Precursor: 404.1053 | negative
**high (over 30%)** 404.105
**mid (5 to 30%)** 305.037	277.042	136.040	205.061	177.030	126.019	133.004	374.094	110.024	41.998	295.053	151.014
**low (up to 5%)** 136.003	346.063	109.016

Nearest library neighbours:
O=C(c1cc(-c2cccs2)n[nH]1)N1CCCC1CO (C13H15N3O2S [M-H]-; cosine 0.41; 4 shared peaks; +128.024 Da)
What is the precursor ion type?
[M-H]-
Computed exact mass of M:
405.1136
Formula:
C19H17F2N3O5
Losses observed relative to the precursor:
CH2O (formaldehyde) to 374.094
Which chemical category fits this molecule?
Pyridinecarboxylic acids and derivatives
Tentative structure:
CC1COC2Cn3cc(C(=O)NCc4ccc(F)cc4F)c(=O)c(O)c3C(=O)N12
Name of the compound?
Cabotegravir
MS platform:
Orbitrap ID-X
Which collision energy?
NCE 20/45/60 merged
